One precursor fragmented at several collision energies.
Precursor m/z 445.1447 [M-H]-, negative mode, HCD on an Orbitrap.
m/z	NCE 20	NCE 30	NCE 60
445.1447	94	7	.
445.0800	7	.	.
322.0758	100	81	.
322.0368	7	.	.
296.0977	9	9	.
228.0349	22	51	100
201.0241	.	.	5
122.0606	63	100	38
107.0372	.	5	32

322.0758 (C16H12N5OS-) is most intense at low collision energy but is overtaken by 228.0349 (C10H6N5S-) at high collision energy.
FORMULA	C23H22N6O2S
NAME	N-(3-METHOXYPHENYL)-1-[5-(PYRIMIDIN-5-YL)-[1,3]THIAZOLO[5,4-B]PYRIDIN-2-YL]PIPERIDINE-4-CARBOXAMIDE
SMILES	COc1cccc(NC(=O)C2CCN(c3nc4ccc(-c5cncnc5)nc4s3)CC2)c1
